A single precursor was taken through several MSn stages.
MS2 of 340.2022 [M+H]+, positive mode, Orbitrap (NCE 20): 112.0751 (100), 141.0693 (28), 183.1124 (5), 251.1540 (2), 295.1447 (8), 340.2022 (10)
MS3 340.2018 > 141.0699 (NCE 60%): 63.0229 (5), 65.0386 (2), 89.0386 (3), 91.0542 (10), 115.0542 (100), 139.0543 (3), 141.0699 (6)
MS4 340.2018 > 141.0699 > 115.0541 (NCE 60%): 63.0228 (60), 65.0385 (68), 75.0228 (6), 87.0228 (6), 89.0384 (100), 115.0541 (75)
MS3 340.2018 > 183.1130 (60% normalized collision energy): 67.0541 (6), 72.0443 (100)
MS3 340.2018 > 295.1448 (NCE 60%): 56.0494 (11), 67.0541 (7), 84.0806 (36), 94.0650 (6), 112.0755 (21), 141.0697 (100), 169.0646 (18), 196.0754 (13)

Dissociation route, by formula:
C20H26N3O2+ -(C9H17N3O2)-> C11H9+ -(C2H2)-> C9H7+
C20H26N3O2+ -(C11H11N)-> C9H15N2O2+
C20H26N3O2+ -(C2H7N)-> C18H19N2O2+
Question: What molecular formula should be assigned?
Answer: C20H25N3O2
Question: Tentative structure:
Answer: CN(C)C(=O)N1CCC(C(=O)NCc2cccc3ccccc23)CC1
